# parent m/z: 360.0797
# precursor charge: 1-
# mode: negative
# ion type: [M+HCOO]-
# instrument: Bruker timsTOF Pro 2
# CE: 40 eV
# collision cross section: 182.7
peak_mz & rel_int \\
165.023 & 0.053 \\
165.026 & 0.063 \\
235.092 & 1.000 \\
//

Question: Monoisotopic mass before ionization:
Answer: 315.0808
Question: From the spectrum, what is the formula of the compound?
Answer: C13H18ClN3O2S
Question: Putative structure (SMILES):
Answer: NC(=O)N1CCCC(C(=O)NCCc2ccc(Cl)s2)C1
